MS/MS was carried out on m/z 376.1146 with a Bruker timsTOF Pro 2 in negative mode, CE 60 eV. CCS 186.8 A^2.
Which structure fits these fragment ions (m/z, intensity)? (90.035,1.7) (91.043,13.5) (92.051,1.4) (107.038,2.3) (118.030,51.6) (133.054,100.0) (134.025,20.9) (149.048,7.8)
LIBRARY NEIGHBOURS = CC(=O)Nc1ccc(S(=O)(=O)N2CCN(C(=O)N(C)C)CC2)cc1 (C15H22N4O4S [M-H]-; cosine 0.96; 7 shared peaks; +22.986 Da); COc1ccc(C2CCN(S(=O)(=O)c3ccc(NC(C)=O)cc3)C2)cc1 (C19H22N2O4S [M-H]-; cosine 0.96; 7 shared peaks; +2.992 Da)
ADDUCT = [M-H]-
NEUTRAL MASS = 377.1209
FORMULA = C18H20FN3O3S
PRECURSOR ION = C18H19FN3O3S-
FRAGMENTS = 133.054 C8H7NO-, 118.030 C7H4NO-, 91.043 C6H5N-
SMILES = O=S(=O)(c1ccc(NC(C)=O)cc1)N1CCN(c2ccccc2F)CC1
